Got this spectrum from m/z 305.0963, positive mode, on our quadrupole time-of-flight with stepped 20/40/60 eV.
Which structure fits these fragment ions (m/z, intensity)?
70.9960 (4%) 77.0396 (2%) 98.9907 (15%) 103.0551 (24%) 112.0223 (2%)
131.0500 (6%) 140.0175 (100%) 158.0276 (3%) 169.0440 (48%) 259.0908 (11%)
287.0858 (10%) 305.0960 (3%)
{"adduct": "[M+H]+", "formula": "C15H16N2O3S", "rdbe": "9", "groups": "carboxylic acid; amide; benzene ring; thiazole", "smiles": "Cc1nc(C(=O)NCC(C(=O)O)c2ccccc2)c(C)s1"}
